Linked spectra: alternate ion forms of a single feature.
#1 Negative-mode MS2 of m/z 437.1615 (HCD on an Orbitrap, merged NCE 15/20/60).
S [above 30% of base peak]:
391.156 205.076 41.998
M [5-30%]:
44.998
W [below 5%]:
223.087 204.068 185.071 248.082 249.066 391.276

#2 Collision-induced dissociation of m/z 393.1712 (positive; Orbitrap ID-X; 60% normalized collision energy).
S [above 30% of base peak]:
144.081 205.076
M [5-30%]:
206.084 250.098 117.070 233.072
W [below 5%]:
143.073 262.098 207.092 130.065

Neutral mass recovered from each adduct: 392.1633 from 437.1615 as [M+HCOO]-; 392.1639 from 393.1712 as [M+H]+.
- What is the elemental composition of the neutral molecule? C25H20N4O
- Label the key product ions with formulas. from the [M+H]+ precursor, 250.098 C15H12N3O+; 233.072 C15H9N2O+; 206.084 C14H10N2+; 205.076 C14H9N2+; 144.081 C10H10N+
- What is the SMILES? O=C(NCCc1c[nH]c2ccccc12)c1cc(-c2cccnc2)nc2ccccc12
